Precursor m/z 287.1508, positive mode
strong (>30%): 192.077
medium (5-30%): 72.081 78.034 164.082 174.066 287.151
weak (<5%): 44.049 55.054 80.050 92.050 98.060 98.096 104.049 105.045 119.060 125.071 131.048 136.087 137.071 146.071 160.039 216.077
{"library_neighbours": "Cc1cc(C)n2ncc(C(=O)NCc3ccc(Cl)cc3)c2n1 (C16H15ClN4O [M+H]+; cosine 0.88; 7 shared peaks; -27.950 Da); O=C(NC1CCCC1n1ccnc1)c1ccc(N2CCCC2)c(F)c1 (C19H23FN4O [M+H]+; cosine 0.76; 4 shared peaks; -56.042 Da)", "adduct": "[M+H]+", "candidate_formulas": "C15H18N4O2 (+1.9 ppm), C12H19FN4O3 (-2.1 ppm), C12H22ClF3N2 (+4.1 ppm); 12 CHNOPSFCl formulas within 5 ppm", "formula": "C15H18N4O2", "fragments": "174.066 C9H8N3O+; 146.071 C8H8N3+; 98.096 C6H12N+; 78.034 C5H4N+; 72.081 C4H10N+", "groups": "amide, morpholine, pyrazole, pyrimidine", "smiles": "Cc1cc(C)n2ncc(C(=O)N3CCOCC34CC4)c2n1", "instrument": "Orbitrap ID-X", "collision_energy": "NCE 20/30/60 merged"}
